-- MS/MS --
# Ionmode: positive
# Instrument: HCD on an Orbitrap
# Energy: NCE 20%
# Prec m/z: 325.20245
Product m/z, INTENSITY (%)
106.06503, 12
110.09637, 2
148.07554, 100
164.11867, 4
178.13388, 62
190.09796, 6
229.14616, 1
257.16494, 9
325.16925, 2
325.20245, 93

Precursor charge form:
[M+H]+
Mass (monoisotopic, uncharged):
324.1950
Write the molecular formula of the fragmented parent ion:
C19H25N4O+
Major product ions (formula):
257.16494 C16H21N2O+, 178.13388 C10H16N3+, 164.11867 C9H14N3+, 148.07554 C9H10NO+, 106.06503 C7H8N+
Write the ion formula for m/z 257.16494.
C16H21N2O+
Name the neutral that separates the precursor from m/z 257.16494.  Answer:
C3H4N2
Based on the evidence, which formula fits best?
C19H24N4O
rdbe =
10
Detected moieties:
amide, tertiary amine, benzene ring, piperidine, pyrrolidine, pyrazole
Predicted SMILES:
CC(=O)Nc1ccc(CN2C3CCC2CC(n2cccn2)C3)cc1
